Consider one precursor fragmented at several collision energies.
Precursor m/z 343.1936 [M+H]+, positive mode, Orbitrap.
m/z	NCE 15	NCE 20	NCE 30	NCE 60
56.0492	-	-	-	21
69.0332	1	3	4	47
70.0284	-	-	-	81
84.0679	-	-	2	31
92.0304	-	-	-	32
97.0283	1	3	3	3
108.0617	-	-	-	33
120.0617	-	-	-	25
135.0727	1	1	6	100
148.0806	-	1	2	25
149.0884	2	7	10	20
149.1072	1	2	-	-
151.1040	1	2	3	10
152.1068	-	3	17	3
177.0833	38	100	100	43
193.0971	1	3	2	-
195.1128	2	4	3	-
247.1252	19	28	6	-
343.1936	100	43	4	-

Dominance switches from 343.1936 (C16H25F2N4O2+) to 135.0727 (C5H9F2N2+) across the collision energy range.
formula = C16H24F2N4O2
smiles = CCn1nccc1C1OCCC1C(=O)N1CCN(CC(F)F)CC1
